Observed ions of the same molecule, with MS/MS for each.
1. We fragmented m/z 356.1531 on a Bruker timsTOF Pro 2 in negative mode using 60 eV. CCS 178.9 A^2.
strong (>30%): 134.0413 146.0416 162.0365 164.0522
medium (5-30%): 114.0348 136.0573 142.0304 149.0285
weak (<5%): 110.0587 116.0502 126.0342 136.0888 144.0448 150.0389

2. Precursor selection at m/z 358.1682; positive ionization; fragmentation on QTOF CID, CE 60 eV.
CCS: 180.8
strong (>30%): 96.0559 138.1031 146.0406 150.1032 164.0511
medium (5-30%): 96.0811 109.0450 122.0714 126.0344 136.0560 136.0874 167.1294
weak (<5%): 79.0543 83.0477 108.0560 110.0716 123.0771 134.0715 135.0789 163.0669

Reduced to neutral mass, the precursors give 357.1604 from 356.1531 as [M-H]-, 357.1609 from 358.1682 as [M+H]+.
- what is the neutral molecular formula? C18H20FN5O2
- Which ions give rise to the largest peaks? from the [M+H]+ precursor, 167.1294 C8H15N4+, 164.0511 C9H7FNO+, 146.0406 C9H5FN+, 138.1031 C7H12N3+, 96.0559 C4H6N3+
- Annotation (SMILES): C(NC(=O)C1CC(=O)Nc2cc(F)ccc21)c1nnc2n1CCCCC2
